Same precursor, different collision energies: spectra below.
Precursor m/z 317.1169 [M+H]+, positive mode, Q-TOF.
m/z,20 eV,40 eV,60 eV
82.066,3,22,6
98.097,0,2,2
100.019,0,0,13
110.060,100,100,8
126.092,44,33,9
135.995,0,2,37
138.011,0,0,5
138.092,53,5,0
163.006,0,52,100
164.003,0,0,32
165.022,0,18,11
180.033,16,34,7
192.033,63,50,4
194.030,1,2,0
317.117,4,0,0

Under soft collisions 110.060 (C6H8NO+) leads; under hard collisions 163.006 (C8H4ClN2+) leads.
1. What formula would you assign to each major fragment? 192.033 C9H7ClN3+; 180.033 C8H7ClN3+; 165.022 C8H6ClN2+; 163.006 C8H4ClN2+; 138.092 C8H12NO+; 126.092 C7H12NO+; 110.060 C6H8NO+; 82.066 C5H8N+
2. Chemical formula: C16H17ClN4O
3. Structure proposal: CCc1noc(CC)c1CNc1cnc2cc(Cl)ccc2n1
